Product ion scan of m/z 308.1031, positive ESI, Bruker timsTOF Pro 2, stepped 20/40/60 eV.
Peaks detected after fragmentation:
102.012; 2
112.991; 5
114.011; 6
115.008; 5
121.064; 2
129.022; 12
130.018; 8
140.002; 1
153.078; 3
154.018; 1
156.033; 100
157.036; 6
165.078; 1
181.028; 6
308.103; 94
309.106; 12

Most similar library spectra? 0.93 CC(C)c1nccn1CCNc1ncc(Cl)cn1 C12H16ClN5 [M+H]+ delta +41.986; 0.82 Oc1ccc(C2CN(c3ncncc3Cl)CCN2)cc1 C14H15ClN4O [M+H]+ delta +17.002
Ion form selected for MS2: [M+H]+
Molecule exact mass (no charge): 307.0948
Best-fit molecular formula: C12H14ClN7O
Can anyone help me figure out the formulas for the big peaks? 156.033 C6H7ClN3+; 130.018 C4H5ClN3+; 112.991 C4H2ClN2+
Candidate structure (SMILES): CN1CCn2c(CN(C)c3ncc(Cl)cn3)nnc2C1=O
